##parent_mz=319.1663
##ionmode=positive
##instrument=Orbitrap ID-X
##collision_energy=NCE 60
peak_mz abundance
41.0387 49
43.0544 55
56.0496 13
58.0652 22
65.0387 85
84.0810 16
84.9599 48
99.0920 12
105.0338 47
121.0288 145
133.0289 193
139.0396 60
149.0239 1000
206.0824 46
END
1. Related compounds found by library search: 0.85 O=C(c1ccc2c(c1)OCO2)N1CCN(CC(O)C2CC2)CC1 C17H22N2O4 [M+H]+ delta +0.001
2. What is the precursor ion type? [M+H]+
3. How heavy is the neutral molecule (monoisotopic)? 318.1580
4. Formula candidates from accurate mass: C10H19F5N6 (-0.4 ppm), C12H25F3N2O2S (+0.4 ppm), C20H21F3 (-1.6 ppm), C17H22N2O4 (+3.4 ppm), C11H24F2N2O6 (-3.8 ppm); 16 CHNOPSFCl formulas within 5 ppm
5. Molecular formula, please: C17H22N2O4
6. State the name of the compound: 3-[4-(2-methylpropanoyl)-1,4-diazepane-1-carbonyl]benzoic acid
7. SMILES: CC(C)C(=O)N1CCCN(C(=O)c2cccc(C(=O)O)c2)CC1
